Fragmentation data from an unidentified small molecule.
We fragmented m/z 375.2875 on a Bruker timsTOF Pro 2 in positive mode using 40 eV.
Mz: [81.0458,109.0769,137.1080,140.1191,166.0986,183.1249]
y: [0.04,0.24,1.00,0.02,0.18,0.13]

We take [M+H]+, so the intact neutral weighs 375.2875 - 1.0073 = 374.2802 Da.
15 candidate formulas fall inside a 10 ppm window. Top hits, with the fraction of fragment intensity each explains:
C17H35FN6O2 -0.9 ppm, 89%
C20H34N6O +2.2 ppm, 100%
C18H39N4O2P -2.2 ppm, 89%
Note: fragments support C20H34N6O best. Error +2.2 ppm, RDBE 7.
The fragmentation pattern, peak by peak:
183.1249 C8H15N4O+, loss of C12H20N2
166.0986 C8H12N3O+, loss of C12H23N3
137.1080 C8H13N2+, loss of C12H22N4O
109.0769 C6H9N2+, loss of C14H26N4O
81.0458 C4H5N2+, loss of C16H30N4O
The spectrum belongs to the C20H34N6O compound n1(CC)cc(C(CC)NC(=O)Nc2cc(C(C)(C)C)nn2C(C)(C)C)cn1.
